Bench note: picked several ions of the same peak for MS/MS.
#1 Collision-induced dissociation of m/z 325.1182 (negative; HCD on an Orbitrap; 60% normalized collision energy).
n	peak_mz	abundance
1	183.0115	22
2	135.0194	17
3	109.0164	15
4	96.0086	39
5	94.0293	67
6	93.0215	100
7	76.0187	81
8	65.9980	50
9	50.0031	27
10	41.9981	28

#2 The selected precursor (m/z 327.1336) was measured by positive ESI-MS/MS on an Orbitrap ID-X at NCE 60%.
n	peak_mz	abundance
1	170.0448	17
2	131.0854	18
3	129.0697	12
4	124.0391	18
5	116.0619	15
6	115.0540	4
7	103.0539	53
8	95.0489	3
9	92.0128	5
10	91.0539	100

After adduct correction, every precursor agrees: 326.1255 from 325.1182 as [M-H]-; 326.1263 from 327.1336 as [M+H]+.
Molecular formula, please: C18H18N2O4
Top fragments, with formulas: from the [M+H]+ precursor, 131.0854 C10H11+; 124.0391 C6H6NO2+; 116.0619 C9H8+; 103.0539 C8H7+; 91.0539 C7H7+
Compound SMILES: C1(CNC(=O)c2cc(OC)cc(C(=O)O)n2)(c2ccccc2)CC1
